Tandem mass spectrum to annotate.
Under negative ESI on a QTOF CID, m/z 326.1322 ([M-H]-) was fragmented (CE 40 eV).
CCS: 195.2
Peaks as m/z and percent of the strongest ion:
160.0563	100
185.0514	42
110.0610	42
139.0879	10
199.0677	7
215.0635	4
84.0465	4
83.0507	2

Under [M-H]-, neutral M equals 326.1322 + 1.0073 = 327.1395 Da.
Of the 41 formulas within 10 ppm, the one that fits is C18H18FN3O2 (+3.6 ppm, RDBE 11).
Observed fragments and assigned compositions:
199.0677 C12H8FN2-, loss of C6H9NO2
185.0514 C11H6FN2-, loss of C7H11NO2
160.0563 C10H7FN-, loss of C8H10N2O2
139.0879 C7H11N2O-, loss of C11H6FNO
110.0610 C6H8NO-, loss of C12H9FN2O
Rough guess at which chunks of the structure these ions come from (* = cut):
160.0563 *c1c[nH]cc1-c1ccc(F)cc1
139.0879 *N1CC(NC(=O)C2CC2)C1
With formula C18H18FN3O2, the structure that explains the spectrum is O=C(NC1CN(C(=O)c2c[nH]cc2-c2ccc(F)cc2)C1)C1CC1.
